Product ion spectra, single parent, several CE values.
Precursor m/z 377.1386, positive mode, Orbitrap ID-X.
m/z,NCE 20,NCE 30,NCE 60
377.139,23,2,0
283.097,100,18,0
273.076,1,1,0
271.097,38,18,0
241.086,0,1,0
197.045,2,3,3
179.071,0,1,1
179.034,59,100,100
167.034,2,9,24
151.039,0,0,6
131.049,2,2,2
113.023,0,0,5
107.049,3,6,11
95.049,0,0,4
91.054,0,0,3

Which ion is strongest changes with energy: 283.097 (C17H15O4+) at the low end, 179.034 (C9H7O4+) at the high end.
adduct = [M+H]+
formula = C23H20O5
smiles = c1ccc(C=CC(=O)c2c(OC)cc(O)c(Cc3ccccc3O)c2O)cc1
